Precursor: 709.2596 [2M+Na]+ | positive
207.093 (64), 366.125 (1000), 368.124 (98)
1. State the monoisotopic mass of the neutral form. 343.1354
2. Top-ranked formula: C18H21N3O2S
3. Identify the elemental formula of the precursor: C36H42N6NaO4S2+
4. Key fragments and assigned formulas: 366.125 C18H21N3NaO2S+; 207.093 C9H16N2NaS+
5. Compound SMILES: CC(C)(C)c1csc(CCNC(=O)Cc2noc3ccccc23)n1
6. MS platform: Bruker timsTOF Pro 2
7. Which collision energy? 20/40/60 eV combined
8. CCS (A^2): 278.1
